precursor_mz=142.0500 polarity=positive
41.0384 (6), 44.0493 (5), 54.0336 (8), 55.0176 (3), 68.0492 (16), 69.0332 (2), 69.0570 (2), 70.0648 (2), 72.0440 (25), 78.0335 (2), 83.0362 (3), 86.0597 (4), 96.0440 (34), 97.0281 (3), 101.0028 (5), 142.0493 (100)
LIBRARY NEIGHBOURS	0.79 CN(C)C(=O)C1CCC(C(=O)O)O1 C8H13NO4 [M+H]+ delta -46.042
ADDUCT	[M+H]+
NEUTRAL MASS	141.0426
FORMULA	C6H7NO3
NEUTRAL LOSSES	CH2O2 (formic acid (or H2O + CO)) to 96.0440
GROUPS	carboxylic acid
SMILES	o1cncc1CCC(=O)O
INSTRUMENT	Orbitrap ID-X
COLLISION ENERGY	stepped or merged NCE 20/30/60
